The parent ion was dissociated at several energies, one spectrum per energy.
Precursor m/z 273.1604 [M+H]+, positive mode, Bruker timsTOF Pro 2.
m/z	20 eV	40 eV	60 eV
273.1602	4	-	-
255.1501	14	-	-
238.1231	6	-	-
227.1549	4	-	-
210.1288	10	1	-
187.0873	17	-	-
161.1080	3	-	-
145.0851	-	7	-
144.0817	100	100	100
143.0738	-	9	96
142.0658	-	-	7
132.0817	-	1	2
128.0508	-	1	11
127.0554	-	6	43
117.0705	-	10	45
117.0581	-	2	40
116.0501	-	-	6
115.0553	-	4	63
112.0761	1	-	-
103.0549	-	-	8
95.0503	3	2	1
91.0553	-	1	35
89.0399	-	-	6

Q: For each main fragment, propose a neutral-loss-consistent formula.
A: 255.1501 C16H19N2O+; 187.0873 C11H11N2O+; 144.0817 C10H10N+; 143.0738 C10H9N+; 128.0508 C9H6N+; 127.0554 C10H7+; 117.0581 C8H7N+; 115.0553 C9H7+
Q: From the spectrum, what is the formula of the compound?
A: C16H20N2O2
Q: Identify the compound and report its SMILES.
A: C1(O)(C(=O)NCCc2c[nH]c3ccccc23)CCCC1
